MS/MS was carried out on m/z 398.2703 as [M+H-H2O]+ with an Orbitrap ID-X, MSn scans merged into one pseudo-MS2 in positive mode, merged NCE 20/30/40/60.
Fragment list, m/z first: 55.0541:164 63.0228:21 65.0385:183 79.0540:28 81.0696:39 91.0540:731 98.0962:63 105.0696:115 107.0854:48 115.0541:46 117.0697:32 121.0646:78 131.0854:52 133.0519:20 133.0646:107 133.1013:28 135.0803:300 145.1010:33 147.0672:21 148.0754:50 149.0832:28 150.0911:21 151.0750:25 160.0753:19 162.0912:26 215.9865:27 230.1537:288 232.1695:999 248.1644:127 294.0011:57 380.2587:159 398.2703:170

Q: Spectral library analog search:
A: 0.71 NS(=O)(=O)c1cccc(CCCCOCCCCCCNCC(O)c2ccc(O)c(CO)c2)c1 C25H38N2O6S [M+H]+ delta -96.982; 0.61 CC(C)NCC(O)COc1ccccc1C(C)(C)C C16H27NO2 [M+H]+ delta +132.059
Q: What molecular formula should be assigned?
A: C25H37NO4
Q: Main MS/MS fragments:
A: 232.1695 C15H22NO+; 230.1537 C15H20NO+; 135.0803 C9H11O+; 91.0540 C7H7+; 65.0385 C5H5+
Q: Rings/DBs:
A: 8
Q: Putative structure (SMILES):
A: OCc1cc(C(O)CNCCCCCCOCCCCc2ccccc2)ccc1O
Q: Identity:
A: salmeterol
